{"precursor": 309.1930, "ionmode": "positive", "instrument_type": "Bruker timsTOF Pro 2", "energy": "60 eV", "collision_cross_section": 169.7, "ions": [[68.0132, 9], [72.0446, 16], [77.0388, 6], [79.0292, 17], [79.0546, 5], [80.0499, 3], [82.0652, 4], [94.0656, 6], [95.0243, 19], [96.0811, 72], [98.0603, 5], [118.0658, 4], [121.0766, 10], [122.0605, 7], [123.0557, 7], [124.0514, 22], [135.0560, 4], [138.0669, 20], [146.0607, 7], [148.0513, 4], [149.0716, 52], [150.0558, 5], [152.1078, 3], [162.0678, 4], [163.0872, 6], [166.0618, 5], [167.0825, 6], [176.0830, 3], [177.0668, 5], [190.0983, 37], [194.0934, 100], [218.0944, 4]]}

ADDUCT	[M+H]+
FORMULA	C15H24N4O3
SMILES	CCOc1cc(N2CCCC(O)(CC(=O)N(C)C)C2)ncn1
